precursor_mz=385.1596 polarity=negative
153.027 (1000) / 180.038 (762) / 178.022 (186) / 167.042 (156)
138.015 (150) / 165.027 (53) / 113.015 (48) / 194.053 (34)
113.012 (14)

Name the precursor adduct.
[M-H]-
Molecular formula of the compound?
C19H20F2N6O
What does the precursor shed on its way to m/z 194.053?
C10H13N3O
Give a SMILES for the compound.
Cc1c(C2C(CNc3ncnc4cc(F)c(F)cc34)CC(=O)N2C)cnn1C
Instrument:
Bruker timsTOF Pro 2
Energy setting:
60 eV
Collision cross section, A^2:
188.4
